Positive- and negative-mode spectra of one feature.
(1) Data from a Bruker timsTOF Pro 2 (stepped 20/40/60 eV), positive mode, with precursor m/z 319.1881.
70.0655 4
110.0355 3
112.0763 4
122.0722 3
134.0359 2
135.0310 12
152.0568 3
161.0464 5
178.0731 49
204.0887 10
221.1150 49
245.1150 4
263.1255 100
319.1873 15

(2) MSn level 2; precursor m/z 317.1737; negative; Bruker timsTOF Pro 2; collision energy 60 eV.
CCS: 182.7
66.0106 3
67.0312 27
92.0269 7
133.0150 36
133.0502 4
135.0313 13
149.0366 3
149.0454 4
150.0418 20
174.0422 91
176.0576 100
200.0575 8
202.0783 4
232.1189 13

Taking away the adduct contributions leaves 318.1808 from 319.1881 as [M+H]+; 318.1810 from 317.1737 as [M-H]-.
Neutral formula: C15H22N6O2. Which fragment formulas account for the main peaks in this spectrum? from the [M-H]- precursor, 176.0576 C7H6N5O-, 174.0422 C7H4N5O-, 150.0418 C5H4N5O-, 135.0313 C5H3N4O-, 133.0150 C5HN4O-. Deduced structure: CC(=O)N1CCN(c2nc3c(cnn3C(C)(C)C)c(=O)[nH]2)CC1.
